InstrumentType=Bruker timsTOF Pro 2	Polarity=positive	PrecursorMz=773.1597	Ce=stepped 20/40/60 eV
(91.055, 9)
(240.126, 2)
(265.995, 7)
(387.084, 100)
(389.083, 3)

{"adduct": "[2M+H]+", "neutral_mass": "386.0759", "formula": "C19H18N2O3S2", "fragments": "265.995 C11H8NO3S2+, 91.055 C7H7+", "smiles": "CN(Cc1ccccc1)C(=O)c1ccc(NS(=O)(=O)c2cccs2)cc1"}
